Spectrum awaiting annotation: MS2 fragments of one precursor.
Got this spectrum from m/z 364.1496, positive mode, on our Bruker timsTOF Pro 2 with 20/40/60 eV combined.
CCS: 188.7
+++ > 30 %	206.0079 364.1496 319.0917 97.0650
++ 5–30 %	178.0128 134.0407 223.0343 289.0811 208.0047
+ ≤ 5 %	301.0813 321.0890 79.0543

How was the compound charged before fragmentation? [M+H]+
Formula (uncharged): C18H22FN3O2S
Resolved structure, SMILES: CN(C)C1(CNC(=O)c2csc(-c3ccc(F)cc3)n2)CCOCC1
